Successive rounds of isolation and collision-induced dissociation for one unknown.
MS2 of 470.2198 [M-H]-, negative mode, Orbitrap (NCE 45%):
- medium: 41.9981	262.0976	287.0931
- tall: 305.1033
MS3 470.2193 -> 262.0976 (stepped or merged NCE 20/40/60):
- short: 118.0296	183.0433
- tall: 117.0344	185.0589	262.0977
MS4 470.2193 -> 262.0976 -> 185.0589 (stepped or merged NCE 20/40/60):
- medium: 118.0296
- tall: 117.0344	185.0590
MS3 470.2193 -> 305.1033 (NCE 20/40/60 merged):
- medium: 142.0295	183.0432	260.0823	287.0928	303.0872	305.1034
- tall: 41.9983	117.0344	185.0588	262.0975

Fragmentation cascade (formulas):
C27H28N5O3- -(C11H16N2O2)-> C16H12N3O- -(C6H5)-> C10H7N3O-
C27H28N5O3- -(C10H15NO)-> C17H13N4O2-
Formula	C27H29N5O3
Class	Benzenoids > Benzene and substituted derivatives > Diphenylethers
Name	Zanubrutinib
Smiles	C=CC(=O)N1CCC(C2CCNc3c(C(N)=O)c(-c4ccc(Oc5ccccc5)cc4)nn32)CC1
